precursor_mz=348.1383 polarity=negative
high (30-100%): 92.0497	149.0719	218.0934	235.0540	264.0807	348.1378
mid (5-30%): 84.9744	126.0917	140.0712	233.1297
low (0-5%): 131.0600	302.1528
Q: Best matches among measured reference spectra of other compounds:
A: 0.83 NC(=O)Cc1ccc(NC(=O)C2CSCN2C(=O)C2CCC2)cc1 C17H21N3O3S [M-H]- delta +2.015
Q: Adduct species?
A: [M-H]-
Q: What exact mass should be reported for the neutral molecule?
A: 349.1460
Q: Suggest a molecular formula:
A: C17H23N3O3S
Q: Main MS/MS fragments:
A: 264.0807 C12H14N3O2S-, 235.0540 C11H11N2O2S-, 218.0934 C11H12N3O2-, 149.0719 C8H9N2O-, 92.0497 C6H6N-
Q: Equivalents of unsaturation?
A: 8
Q: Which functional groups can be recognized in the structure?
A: amide; thioether; benzene ring
Q: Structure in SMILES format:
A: c1cc(NC(=O)C2CSCN2C(=O)C(C)CC)ccc1C(=O)NC
Q: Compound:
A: 3-(2-methylbutanoyl)-N-[4-(methylcarbamoyl)phenyl]-1,3-thiazolidine-4-carboxamide
Q: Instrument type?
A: Bruker timsTOF Pro 2
Q: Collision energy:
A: 20/40/60 eV combined
Q: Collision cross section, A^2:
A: 198.3
